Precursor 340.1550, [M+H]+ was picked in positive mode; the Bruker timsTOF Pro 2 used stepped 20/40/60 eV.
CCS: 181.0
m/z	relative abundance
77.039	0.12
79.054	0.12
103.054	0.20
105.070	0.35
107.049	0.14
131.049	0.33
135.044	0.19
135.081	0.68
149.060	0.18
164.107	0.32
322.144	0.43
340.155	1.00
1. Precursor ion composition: C20H22NO4+
2. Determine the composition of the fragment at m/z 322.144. C20H20NO3+
3. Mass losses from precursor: H2O (water) to 322.144
4. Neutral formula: C20H21NO4
5. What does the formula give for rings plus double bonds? 11
6. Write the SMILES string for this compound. COc1ccc2c(c1)CN(C(=O)CCc1ccc(C(=O)O)cc1)CC2
